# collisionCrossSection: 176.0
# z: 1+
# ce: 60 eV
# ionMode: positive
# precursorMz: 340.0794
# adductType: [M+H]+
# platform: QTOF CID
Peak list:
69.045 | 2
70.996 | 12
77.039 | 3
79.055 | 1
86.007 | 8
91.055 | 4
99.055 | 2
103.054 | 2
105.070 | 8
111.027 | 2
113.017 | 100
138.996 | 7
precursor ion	C14H18N3O3S2+
fragments	138.996 C5H3N2OS+; 113.017 C4H5N2S+; 86.007 C3H4NS+
formula	C14H17N3O3S2
rdbe	8
name	ethyl 2-[2-({[2-(thiophen-2-yl)ethyl]carbamoyl}amino)-1,3-thiazol-4-yl]acetate
smiles	CCOC(=O)Cc1csc(NC(=O)NCCc2cccs2)n1
